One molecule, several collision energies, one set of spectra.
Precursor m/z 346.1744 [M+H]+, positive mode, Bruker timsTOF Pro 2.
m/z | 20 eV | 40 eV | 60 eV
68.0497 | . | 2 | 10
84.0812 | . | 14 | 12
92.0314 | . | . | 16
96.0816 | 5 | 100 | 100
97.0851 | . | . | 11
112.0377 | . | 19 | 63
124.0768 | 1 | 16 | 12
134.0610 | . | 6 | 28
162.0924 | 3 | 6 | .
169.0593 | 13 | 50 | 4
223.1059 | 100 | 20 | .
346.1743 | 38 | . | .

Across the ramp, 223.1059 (C9H14F3N2O+) is the base peak at the low end and 96.0816 (C6H10N+) at the high end.
1. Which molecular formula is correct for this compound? C16H22F3N3O2
2. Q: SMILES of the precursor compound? COc1cccc(NC2CCN(CC(=O)NCC(F)(F)F)CC2)c1
3. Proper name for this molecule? 2-{4-[(3-methoxyphenyl)amino]piperidin-1-yl}-N-(2,2,2-trifluoroethyl)acetamide
